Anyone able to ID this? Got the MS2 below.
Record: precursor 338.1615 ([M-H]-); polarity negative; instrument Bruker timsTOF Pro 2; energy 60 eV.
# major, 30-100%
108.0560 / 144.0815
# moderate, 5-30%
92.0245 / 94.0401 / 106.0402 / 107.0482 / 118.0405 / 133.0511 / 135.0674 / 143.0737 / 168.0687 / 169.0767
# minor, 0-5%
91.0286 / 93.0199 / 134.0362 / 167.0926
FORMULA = C18H21N5O2
SMILES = COC1CC(c2ncn[nH]2)N(C(=O)c2cc3c(C)cc(C)cc3[nH]2)C1
